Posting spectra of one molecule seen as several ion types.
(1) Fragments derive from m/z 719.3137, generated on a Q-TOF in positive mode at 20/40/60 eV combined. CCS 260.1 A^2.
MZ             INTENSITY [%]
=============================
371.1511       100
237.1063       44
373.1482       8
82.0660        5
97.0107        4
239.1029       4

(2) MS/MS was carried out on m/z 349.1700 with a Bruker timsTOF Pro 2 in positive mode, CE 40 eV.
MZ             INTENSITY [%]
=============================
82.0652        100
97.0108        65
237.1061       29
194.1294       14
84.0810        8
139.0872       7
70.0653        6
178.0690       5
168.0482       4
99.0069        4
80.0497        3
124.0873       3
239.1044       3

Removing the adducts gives 348.1622 from 719.3137 as [2M+Na]+; 348.1627 from 349.1700 as [M+H]+.
{"formula": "C17H24N4O2S", "fragments": "from the [M+H]+ precursor, 237.1061 C12H17N2OS+, 194.1294 C10H16N3O+, 97.0108 C5H5S+, 84.0810 C5H10N+, 82.0652 C5H8N+", "smiles": "CC(C)c1nc(C2CCCN2CC(=O)N(C)Cc2ccsc2)no1"}
